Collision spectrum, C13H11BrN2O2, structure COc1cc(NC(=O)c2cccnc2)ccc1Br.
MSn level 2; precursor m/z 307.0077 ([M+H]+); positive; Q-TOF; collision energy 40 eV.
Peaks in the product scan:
106.0293 = 100
185.0712 = 28
78.0343 = 27
79.0418 = 25
307.0088 = 22
262.9823 = 19
227.0828 = 19
80.0498 = 17
263.9888 = 15
213.0662 = 14
291.9854 = 13
290.9780 = 10
184.0632 = 7
199.0872 = 5
246.9639 = 4
212.0588 = 4
Collision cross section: 168.5
